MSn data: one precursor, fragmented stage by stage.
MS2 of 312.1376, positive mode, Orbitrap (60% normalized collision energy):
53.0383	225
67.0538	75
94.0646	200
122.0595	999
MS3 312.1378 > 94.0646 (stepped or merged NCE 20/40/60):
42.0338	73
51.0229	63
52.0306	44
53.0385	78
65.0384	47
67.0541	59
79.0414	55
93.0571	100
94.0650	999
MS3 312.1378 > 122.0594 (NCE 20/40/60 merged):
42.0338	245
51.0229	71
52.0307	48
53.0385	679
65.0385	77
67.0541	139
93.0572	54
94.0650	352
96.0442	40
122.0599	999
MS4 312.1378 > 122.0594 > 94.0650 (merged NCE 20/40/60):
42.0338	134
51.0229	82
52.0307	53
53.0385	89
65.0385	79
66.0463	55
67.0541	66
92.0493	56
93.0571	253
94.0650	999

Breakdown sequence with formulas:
C14H22N3O3S+ -(C8H14N2O3S)-> C6H8N+
C14H22N3O3S+ -(C7H14N2O2S)-> C7H8NO+ -(CO)-> C6H8N+
Question: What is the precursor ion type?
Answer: [M+H]+
Question: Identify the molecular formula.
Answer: C14H21N3O3S
Question: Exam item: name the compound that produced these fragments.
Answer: 1-(CYCLOPROPANESULFONYL)-4-[(6-METHOXYPYRIDIN-3-YL)METHYL]PIPERAZINE
Question: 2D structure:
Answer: COc1ccc(CN2CCN(S(=O)(=O)C3CC3)CC2)cn1
